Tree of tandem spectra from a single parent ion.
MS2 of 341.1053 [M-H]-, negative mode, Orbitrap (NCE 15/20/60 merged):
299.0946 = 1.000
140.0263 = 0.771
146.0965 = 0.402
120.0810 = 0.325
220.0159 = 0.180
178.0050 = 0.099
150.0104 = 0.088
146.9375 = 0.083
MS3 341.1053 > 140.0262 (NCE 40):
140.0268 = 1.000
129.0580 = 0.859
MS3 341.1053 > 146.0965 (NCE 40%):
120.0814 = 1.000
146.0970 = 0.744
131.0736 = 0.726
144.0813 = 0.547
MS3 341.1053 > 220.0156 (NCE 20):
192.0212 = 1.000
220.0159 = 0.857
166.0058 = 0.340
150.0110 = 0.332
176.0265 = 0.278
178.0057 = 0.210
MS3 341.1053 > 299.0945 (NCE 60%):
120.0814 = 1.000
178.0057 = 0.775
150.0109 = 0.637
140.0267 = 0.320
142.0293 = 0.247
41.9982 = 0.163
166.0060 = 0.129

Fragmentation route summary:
C19H18ClN2O2- -(C12H11NO2)-> C7H7ClN-
C19H18ClN2O2- -(C9H6ClNO2)-> C10H12N-
C19H18ClN2O2- -(C8H11N)-> C11H7ClNO2-
C19H18ClN2O2- -(C2H2O)-> C17H16ClN2O-
1. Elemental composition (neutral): C19H19ClN2O2
2. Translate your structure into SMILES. c1(N2C(=O)CC(Nc3ccc(CC)cc3)C2=O)ccc(Cl)cc1C
